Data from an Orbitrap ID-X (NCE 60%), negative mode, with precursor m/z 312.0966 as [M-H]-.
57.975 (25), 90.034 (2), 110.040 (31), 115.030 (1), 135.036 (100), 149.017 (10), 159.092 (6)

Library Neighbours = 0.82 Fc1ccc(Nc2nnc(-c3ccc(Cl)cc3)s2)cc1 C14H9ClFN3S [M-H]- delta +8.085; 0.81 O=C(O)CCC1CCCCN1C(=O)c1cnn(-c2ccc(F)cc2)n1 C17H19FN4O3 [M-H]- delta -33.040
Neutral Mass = 313.1049
Formula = C17H16FN3S
Fragments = 159.092 C10H11N2-, 149.017 C7H5N2S-, 110.040 C6H5FN-, 57.975 CNS-
Smiles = c1ccc2[nH]cc(CCNC(=S)Nc3ccccc3F)c2c1
